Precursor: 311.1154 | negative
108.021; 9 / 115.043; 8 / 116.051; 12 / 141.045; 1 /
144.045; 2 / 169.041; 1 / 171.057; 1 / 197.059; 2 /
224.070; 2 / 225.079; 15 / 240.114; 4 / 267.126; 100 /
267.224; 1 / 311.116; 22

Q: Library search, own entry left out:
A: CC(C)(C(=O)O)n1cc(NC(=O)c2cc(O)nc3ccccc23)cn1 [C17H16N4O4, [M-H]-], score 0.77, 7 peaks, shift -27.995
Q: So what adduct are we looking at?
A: [M-H]-
Q: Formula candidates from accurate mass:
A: C16H16N4O3 (+1.4 ppm), C14H18F2N4S (+2.1 ppm), C13H17FN4O4 (-2.3 ppm); 40 CHNOPSFCl formulas within 10 ppm
Q: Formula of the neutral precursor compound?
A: C16H16N4O3
Q: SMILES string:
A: CC(C)(C(=O)O)n1cc(NC(=O)c2cccc(CC#N)c2)cn1
Q: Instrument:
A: Bruker timsTOF Pro 2
Q: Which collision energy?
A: stepped 20/40/60 eV
Q: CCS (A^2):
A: 170.9
